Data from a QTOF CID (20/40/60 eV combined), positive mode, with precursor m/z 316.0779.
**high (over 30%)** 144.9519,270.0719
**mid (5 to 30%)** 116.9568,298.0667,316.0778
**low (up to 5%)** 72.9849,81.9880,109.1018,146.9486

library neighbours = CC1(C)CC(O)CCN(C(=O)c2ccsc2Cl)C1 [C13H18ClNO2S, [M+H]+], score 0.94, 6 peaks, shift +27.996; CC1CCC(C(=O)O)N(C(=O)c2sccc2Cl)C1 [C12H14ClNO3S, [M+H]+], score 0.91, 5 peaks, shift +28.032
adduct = [M+H]+
candidate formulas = C12H9N7O4 (-3.1 ppm), C14H18ClNO3S (+3.3 ppm), C10H16F3N3OS2 (+6.1 ppm), C15H10F5NO (+7.5 ppm); 60 CHNOPSFCl formulas within 10 ppm
formula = C14H18ClNO3S
smiles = CC(C)(C(=O)O)C1CCCN(C(=O)c2ccsc2Cl)C1
